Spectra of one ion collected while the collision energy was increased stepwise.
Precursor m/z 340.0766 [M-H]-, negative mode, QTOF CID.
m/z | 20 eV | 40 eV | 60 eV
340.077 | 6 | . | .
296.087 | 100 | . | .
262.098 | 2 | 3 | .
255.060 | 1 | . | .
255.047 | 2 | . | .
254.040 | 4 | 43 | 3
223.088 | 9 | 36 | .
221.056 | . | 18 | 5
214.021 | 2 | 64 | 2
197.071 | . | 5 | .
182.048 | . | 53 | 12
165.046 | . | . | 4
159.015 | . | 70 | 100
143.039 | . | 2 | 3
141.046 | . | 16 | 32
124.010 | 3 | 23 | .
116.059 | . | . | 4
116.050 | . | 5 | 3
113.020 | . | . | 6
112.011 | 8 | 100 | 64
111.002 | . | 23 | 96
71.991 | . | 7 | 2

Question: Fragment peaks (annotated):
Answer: 296.087 C16H14N3OS-, 254.040 C13H8N3OS-, 141.046 C9H5N2-, 124.010 C5H4N2S-, 112.011 C4H4N2S-, 111.002 C4H3N2S-
Question: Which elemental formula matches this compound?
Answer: C17H15N3O3S
Question: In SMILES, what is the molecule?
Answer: C=CCn1cc(C(=O)NCc2nc(C(=O)O)cs2)c2ccccc21
